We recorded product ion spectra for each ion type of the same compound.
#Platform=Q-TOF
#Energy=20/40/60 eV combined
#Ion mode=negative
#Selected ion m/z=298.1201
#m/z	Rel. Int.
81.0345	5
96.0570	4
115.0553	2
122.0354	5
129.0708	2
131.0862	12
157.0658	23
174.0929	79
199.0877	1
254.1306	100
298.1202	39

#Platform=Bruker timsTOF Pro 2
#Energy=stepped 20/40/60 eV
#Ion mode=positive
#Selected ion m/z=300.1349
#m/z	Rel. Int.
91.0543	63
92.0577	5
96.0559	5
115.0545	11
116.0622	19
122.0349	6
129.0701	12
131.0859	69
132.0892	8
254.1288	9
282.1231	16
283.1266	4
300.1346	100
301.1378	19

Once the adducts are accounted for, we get 299.1274 from 298.1201 as [M-H]-; 299.1276 from 300.1349 as [M+H]+.
Formula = C16H17N3O3
Fragments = from the [M-H]- precursor, 254.1306 C15H16N3O-, 174.0929 C11H12NO-, 157.0658 C11H9O-, 131.0862 C10H11-, 122.0354 C5H4N3O-
Smiles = Cc1ccccc1C1(C(=O)Nc2ccn(CC(=O)O)n2)CC1
Name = 2-{3-[1-(2-methylphenyl)cyclopropaneamido]-1H-pyrazol-1-yl}acetic acid
